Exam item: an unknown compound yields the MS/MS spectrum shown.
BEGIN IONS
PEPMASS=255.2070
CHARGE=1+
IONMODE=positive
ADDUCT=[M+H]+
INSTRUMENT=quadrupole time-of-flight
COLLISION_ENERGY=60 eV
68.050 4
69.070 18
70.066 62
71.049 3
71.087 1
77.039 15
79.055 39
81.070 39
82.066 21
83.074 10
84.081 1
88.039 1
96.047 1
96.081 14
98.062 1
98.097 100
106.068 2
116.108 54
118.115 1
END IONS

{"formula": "C14H26N2O2", "smiles": "O=C(NC1CCCCCC1)N1CCCC(CO)C1"}
